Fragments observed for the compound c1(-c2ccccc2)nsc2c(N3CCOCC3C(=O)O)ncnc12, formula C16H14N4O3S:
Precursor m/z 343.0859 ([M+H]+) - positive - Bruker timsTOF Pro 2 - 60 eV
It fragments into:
| m/z | rel. int. | ion |
|---|---|---|
| 253.0552 | 80 | C13H9N4S+ |
| 241.0562 | 83 | C12H9N4S+ |
| 240.0583 | 69 | C13H10N3S+ |
| 228.0588 | 100 |  |
| 214.0436 | 61 | C11H8N3S+ |
| 213.0337 | 57 |  |
| 212.0282 | 96 | C11H6N3S+ |
| 187.0327 | 89 |  |
| 152.0283 | 48 |  |
| 138.0182 | 81 |  |
| 137.0102 | 48 |  |
| 104.0500 | 69 |  |
CCS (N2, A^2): 178.2
